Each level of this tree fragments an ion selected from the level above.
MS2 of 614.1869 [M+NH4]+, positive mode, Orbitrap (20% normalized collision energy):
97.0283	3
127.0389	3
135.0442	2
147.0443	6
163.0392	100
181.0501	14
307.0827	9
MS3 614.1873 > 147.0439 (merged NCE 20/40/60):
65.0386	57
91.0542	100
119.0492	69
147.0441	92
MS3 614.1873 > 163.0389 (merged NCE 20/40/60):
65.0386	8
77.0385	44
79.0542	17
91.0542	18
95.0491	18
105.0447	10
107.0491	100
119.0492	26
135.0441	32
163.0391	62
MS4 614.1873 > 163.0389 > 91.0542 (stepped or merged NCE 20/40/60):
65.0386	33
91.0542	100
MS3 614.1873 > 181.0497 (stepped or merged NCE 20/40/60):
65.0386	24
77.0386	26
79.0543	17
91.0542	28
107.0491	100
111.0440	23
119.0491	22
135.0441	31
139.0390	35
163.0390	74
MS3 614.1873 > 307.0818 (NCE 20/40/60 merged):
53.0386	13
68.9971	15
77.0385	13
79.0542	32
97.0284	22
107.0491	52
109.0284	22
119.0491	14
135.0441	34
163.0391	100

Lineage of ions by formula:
C30H32NO13+ -(C21H25NO11)-> C9H7O2+
C30H32NO13+ -(C21H25NO10)-> C9H7O3+ -(C2O3)-> C7H7+
C30H32NO13+ -(C21H23NO9)-> C9H9O4+
C30H32NO13+ -(C15H17NO6)-> C15H15O7+
formula: C30H28O13
smiles: O=C1C=CC(O)(C=CC(=O)OCC2OC(Oc3ccc(O)cc3)C(O)C(OC(=O)C=CC3(O)C=CC(=O)C=C3)C2O)C=C1
